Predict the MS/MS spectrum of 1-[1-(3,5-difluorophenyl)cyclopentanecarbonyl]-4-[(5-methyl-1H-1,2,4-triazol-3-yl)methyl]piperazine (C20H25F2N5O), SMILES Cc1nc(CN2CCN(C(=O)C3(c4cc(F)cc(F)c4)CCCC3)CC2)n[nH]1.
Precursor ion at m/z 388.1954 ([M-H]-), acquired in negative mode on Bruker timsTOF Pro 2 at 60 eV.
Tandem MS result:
# moderate (5 to 30%)
135.067	113.020	177.052	133.047
# intense (over 30%)
153.052	181.084	179.068	95.049
